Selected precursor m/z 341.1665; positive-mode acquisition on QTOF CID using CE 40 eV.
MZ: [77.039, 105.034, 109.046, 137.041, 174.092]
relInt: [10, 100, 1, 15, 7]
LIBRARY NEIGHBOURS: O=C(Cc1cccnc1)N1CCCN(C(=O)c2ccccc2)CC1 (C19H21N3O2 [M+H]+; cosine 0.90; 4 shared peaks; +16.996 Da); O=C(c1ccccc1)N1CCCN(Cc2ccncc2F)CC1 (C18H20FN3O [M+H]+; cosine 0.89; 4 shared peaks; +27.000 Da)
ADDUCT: [M+H]+
CANDIDATE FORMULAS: C22H25ClO (-0.5 ppm), C20H21FN2O2 (+1.5 ppm), C17H22F2N2O3 (-1.8 ppm), C10H22F2N8OS (-3.9 ppm); 47 CHNOPSFCl formulas within 10 ppm
FORMULA: C20H21FN2O2
GROUPS: amide; benzene ring; pyrrolidine; aryl fluoride
SMILES: c1ccccc1C(=O)N1CCCC1C(=O)NCCc1cccc(F)c1
